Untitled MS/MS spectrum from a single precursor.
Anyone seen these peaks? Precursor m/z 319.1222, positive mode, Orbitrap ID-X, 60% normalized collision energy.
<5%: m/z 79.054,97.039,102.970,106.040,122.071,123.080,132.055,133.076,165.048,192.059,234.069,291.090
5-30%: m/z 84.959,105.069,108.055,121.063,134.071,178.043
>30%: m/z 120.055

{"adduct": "[M+H]+", "neutral_mass": "318.1150", "precursor_ion": "C15H19N4O2S+", "fragments": "134.071 C7H8N3+, 132.055 C7H6N3+, 122.071 C6H8N3+, 121.063 C6H7N3+, 120.055 C6H6N3+, 108.055 C5H6N3+, 105.069 C8H9+", "formula": "C15H18N4O2S", "rdbe": "9", "groups": "sulfonamide, benzene ring, pyrimidine", "smiles": "Cc1ccc(C)c(S(=O)(=O)N2CC(Nc3ncccn3)C2)c1"}
